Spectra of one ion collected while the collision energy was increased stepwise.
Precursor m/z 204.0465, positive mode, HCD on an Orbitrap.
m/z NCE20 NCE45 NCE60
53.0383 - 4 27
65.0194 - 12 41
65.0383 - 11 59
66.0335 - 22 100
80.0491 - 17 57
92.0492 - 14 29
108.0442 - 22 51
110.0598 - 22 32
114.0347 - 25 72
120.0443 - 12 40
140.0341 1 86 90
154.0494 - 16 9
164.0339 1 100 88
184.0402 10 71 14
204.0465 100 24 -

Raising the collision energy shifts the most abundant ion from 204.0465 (C8H8F2NO3+) to 66.0335 (C4H4N+).
Question: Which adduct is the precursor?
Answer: [M+H]+
Question: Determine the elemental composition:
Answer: C8H7F2NO3
Question: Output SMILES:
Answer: O=C(O)c1ccn(CC(F)F)c(=O)c1
